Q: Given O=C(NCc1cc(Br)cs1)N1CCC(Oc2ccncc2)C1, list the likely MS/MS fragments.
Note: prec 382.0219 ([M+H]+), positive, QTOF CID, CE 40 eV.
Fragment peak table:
70.0659 (25)(C4H8N+)  78.0339 (3)(C5H4N+)  96.0448 (100)(C5H6NO+)  125.0722 (4)(C6H9N2O+)  174.9214 (80)(C5H4BrS+)  286.9880 (2)
